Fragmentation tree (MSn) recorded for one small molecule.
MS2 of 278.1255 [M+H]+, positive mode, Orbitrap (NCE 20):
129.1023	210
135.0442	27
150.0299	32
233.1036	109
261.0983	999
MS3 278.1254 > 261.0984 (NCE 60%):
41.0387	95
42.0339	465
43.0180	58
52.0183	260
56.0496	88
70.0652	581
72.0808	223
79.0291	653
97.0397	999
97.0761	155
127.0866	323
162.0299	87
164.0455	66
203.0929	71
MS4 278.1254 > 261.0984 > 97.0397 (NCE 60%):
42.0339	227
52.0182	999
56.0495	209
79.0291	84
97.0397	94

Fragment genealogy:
C12H16N5O3+ -(H3N)-> C12H13N4O3+ -(C8H8N2O2)-> C4H5N2O+
Elemental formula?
C12H15N5O3
Proposed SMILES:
N1(C)C(=O)CN(C(=O)c2nccnc2C(N)=O)CC1C
